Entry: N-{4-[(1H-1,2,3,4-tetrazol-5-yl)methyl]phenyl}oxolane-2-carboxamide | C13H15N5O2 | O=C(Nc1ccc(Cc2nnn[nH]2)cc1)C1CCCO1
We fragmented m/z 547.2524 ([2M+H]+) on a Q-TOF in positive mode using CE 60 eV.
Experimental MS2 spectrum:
strong (>30%): 106.065 [C7H8N+] 204.103 [C12H14NO2+] 71.049 [C4H7O+]
medium (5-30%): 176.093 [C8H10N5+]
weak (<5%): 205.111 73.029 [C3H5O2+] 94.067 [C6H8N+] 97.009
